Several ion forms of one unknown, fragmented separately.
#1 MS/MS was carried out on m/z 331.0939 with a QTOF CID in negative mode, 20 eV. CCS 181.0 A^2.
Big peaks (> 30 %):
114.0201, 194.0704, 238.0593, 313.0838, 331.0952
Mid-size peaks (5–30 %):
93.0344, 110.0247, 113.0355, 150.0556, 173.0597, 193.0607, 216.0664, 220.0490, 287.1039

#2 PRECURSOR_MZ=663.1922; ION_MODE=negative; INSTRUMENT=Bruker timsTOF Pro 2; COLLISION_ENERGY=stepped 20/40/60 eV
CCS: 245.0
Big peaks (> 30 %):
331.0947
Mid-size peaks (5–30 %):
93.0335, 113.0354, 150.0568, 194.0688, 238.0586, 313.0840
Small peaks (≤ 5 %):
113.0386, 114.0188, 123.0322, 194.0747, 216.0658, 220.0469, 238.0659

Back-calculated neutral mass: 332.1012 from 331.0939 as [M-H]-, 332.0997 from 663.1922 as [2M-H]-.
{"formula": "C16H16N2O6", "fragments": "from the [2M-H]- precursor, 331.0947 C16H15N2O6-; 313.0840 C16H13N2O5-; 150.0568 C8H8NO2-; 113.0354 C4H5N2O2-; 93.0335 C6H5O-", "smiles": "NC(=O)CC(NC(=O)c1ccc(COc2ccccc2)o1)C(=O)O"}
